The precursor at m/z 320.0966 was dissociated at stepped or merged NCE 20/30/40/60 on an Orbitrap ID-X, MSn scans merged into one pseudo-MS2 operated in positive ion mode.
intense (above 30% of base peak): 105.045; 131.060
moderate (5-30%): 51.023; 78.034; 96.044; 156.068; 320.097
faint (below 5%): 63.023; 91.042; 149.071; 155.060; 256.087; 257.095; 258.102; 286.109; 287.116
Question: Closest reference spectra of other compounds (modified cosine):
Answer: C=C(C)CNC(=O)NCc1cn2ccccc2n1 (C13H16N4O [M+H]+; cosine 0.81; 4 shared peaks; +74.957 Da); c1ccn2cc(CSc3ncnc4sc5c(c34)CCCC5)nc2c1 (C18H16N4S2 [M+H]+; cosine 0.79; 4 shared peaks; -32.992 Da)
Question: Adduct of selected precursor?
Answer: [M+H]+
Question: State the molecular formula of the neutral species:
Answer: C17H13N5S
Question: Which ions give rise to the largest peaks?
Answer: 131.060 C8H7N2+, 78.034 C5H4N+
Question: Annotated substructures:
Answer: thioether; pyridine; imidazole
Question: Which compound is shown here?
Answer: 3-[({imidazo[1,2-a]pyridin-2-yl}methyl)sulfanyl]-6-(pyridin-3-yl)pyridazine
Question: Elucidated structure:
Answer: n1nc(SCc2cn3ccccc3n2)ccc1-c1cccnc1
